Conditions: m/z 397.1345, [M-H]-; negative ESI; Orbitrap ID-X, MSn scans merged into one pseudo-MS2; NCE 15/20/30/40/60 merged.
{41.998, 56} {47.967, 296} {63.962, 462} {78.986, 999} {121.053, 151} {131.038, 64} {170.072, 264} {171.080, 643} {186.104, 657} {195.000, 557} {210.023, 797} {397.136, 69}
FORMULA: C20H22N4O3S
FRAGMENTS: 210.023 C9H8NO3S-; 195.000 C8H5NO3S-; 186.104 C11H12N3-; 78.986 CH3O2S-; 63.962 O2S-
SMILES: Cc1nn(C)c(NC(=O)Nc2ccc(CS(C)(=O)=O)cc2)c1-c1ccccc1
